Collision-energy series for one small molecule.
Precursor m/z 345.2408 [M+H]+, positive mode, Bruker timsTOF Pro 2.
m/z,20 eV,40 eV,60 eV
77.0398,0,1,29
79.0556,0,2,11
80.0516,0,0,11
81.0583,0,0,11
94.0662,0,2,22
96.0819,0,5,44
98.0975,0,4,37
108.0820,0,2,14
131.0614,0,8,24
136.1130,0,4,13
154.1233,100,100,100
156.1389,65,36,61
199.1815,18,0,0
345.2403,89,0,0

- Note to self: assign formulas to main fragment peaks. 199.1815 C11H23N2O+; 156.1389 C9H18NO+; 154.1233 C9H16NO+; 136.1130 C9H14N+; 108.0820 C7H10N+; 98.0975 C6H12N+; 96.0819 C6H10N+; 94.0662 C6H8N+
- Formula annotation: C18H28N6O
- SMILES: CC(O)CN1CCC(CN(C)Cc2nnnn2-c2ccccc2)CC1
